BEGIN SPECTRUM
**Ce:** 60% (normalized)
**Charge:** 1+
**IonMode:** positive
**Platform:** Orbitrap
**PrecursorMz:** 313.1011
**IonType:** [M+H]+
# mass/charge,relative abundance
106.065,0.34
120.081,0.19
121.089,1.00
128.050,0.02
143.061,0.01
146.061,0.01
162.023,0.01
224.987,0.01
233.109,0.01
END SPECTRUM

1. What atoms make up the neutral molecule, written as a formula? C17H16N2O2S
2. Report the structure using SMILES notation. Cc1ccc(NS(=O)(=O)c2cccc3cccnc23)c(C)c1
